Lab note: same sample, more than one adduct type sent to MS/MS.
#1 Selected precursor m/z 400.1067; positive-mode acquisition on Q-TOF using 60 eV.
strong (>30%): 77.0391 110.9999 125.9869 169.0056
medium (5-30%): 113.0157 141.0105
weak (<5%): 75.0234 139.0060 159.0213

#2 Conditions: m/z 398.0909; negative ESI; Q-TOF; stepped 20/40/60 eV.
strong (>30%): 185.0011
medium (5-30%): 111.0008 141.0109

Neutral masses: 399.0994 from 400.1067 as [M+H]+, 399.0982 from 398.0909 as [M-H]-.
Which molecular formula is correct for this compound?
C20H18ClN3O4
Main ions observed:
from the [M+H]+ precursor, 169.0056 C8H6ClO2+, 141.0105 C7H6ClO+, 113.0157 C6H6Cl+, 110.9999 C6H4Cl+, 77.0391 C6H5+
Structural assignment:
COc1ccc(C(=O)N2CCOCC2c2nc(-c3ccccc3)no2)cc1Cl
